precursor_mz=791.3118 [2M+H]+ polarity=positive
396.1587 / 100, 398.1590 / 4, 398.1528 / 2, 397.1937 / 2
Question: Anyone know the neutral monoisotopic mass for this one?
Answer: 395.1513
Question: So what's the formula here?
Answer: C21H22ClN5O
Question: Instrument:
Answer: Bruker timsTOF Pro 2
Question: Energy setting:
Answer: 40 eV
Question: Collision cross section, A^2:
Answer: 272.4
